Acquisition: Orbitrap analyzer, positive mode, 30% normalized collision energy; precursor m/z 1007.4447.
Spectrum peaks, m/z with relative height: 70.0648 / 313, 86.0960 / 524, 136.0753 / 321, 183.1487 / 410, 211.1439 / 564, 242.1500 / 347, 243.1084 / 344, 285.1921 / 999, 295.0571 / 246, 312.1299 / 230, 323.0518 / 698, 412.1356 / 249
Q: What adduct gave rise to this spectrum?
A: [M+H]+
Q: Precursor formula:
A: C43H67N12O12S2+
Q: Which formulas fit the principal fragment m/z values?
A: 285.1921 C13H25N4O3+; 242.1500 C11H20N3O3+; 136.0753 C8H10NO+; 86.0960 C5H12N+; 70.0648 C4H8N+
Q: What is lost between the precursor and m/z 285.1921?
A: C30H42N8O9S2
Q: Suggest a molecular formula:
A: C43H66N12O12S2
Q: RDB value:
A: 17
Q: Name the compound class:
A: Carboxylic acids and derivatives / Amino acids, peptides, and analogues
Q: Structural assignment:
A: CCC(C)C1NC(=O)C(Cc2ccc(O)cc2)NC(=O)C(N)CSSCC(C(=O)N2CCCC2C(=O)NC(CC(C)C)C(=O)NCC(N)=O)NC(=O)C(CC(N)=O)NC(=O)C(CCC(N)=O)NC1=O
Q: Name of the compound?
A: oxystin
Q: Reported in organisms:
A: Oxystelma esculentum
